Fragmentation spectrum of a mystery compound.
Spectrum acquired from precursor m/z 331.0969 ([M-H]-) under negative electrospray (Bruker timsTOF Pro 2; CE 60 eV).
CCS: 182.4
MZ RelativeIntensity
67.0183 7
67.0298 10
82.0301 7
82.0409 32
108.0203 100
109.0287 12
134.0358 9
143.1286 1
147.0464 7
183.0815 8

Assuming [M-H]-, subtracting the adduct gives 331.0969 + 1.0073 = 332.1042 Da for the neutral.
Of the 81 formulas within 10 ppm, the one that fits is C16H17ClN4O2 (+0.5 ppm, RDBE 10).
Consistent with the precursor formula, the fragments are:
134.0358 C6H4N3O-, loss of C10H12ClNO
108.0203 C4H2N3O-, loss of C12H14ClNO
82.0409 C3H4N3-, loss of C13H12ClNO2
67.0298 C3H3N2-, loss of C13H13ClN2O2
67.0183 C4H3O-, loss of C12H13ClN4O
Interpreted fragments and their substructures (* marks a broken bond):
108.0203 *C(=O)Nc1cn[nH]c1
82.0409 *Nc1cn[nH]c1
67.0298 *c1cn[nH]c1
Note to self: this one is c1n[nH]cc1NC(=O)C1CCN(C(=O)c2ccc(C)cc2Cl)C1, C16H17ClN4O2.
Note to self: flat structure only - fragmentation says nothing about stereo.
